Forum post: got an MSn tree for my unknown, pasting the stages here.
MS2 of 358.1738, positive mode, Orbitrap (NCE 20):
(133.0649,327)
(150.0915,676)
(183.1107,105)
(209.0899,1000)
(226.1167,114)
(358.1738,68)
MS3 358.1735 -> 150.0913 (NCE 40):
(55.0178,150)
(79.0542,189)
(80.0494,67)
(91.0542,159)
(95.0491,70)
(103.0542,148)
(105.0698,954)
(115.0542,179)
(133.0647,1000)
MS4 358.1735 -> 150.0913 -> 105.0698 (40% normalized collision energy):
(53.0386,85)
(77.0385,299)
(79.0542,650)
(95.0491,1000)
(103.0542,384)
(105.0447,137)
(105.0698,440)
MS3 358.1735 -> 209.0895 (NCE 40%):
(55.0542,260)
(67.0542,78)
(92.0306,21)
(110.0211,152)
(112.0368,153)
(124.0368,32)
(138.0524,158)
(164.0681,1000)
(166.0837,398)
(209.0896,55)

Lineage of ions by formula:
C17H23F3N3O2+ -(C8H11F3N2O)-> C9H12NO+ -(CH3NO)-> C8H9+
C17H23F3N3O2+ -(C9H11NO)-> C8H12F3N2O+
- Ion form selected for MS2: [M+H]+
- Empirical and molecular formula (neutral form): C17H22F3N3O2
- Compound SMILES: O=C(NCC1CCN(CC(F)(F)F)C1)NC1c2ccccc2CC1O
